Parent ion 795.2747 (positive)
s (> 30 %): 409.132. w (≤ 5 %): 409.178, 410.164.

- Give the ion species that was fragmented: [2M+Na]+
- Neutral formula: C19H22N4O3S
- Instrument: Bruker timsTOF Pro 2
- Which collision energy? 60 eV
- CCS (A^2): 262.4
